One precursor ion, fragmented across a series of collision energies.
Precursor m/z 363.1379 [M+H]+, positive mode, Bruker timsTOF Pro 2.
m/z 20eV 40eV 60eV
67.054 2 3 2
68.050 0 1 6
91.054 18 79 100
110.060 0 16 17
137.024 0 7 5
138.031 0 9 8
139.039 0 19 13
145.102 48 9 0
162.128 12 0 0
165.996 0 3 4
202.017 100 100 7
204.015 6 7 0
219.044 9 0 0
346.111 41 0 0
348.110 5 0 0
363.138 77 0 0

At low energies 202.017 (C7H8NO4S+) dominates the spectrum; 91.054 (C7H7+) does so at high energies.
Fragments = 346.111 C18H20NO4S+; 202.017 C7H8NO4S+; 162.128 C11H16N+; 145.102 C11H13+; 110.060 C6H8NO+; 91.054 C7H7+
Formula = C18H22N2O4S
Smiles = Cc1oc(C)c(S(N)(=O)=O)c1C(=O)NCC1(c2ccccc2)CCC1
